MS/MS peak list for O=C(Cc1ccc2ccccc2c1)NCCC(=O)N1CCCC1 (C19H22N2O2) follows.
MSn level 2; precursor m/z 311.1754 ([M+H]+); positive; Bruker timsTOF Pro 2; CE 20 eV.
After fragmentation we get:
m/z        intensidad
=====================
311.1761   58
293.1655   2
240.1024   100
198.0920   16
170.0977   14
143.1187   49
141.0705   8
126.0923   52
72.0811    62
Collision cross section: 182.0
